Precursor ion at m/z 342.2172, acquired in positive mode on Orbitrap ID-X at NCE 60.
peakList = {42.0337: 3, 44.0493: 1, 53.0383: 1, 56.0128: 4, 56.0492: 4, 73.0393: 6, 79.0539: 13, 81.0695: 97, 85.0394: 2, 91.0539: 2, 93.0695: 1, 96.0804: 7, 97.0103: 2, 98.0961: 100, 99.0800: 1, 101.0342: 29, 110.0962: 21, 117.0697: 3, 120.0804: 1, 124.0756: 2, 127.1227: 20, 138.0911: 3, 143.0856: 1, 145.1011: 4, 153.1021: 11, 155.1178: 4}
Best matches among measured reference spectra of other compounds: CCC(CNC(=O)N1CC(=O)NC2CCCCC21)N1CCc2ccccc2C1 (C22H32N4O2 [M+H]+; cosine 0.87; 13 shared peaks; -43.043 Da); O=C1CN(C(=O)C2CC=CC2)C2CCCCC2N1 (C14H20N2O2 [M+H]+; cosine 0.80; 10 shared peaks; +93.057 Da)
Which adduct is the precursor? [M+H]+
Formulas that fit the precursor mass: C12H31N5O4S (+0.7 ppm), C20H27N3O2 (-1.2 ppm), C11H29FN7O2P (-1.5 ppm), C12H29ClFN7O (-2.0 ppm); 14 CHNOPSFCl formulas within 5 ppm
Formula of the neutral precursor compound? C20H27N3O2
Which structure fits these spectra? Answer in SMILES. CC1(CNC(=O)N2CC(=O)NC3CCCCC32)Cc2ccccc2C1
Chemical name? N-[(2-methyl-2,3-dihydro-1H-inden-2-yl)methyl]-3-oxo-decahydroquinoxaline-1-carboxamide
